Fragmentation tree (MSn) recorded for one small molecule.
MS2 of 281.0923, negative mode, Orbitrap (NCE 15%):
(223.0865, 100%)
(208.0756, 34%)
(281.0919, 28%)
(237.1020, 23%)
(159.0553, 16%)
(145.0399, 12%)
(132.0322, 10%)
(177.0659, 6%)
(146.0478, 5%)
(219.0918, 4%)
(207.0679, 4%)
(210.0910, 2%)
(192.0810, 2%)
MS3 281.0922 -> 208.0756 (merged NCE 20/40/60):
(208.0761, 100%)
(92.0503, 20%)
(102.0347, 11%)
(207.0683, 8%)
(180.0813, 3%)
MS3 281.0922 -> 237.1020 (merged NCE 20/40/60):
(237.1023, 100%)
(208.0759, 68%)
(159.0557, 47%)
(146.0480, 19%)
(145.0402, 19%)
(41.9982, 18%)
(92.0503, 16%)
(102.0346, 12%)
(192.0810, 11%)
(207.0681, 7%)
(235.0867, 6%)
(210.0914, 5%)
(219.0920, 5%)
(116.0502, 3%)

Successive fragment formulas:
C16H13N2O3- -(C2H3NO2)-> C14H10NO-
C16H13N2O3- -(CO2)-> C15H13N2O-
Ion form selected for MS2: [M-H]-. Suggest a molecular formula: C16H14N2O3. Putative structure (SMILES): O=C(O)COc1nn(Cc2ccccc2)c2ccccc12. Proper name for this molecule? bendazac.
